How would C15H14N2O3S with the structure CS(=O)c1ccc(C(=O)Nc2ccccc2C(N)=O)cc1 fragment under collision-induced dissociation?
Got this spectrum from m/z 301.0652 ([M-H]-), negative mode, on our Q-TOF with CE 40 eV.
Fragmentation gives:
strong (>30%): 123.9990 220.0643 268.0317
medium (5-30%): 161.0354 236.0596 243.0361 286.0424
weak (<5%): 167.0029 210.0570 214.0330 242.0273
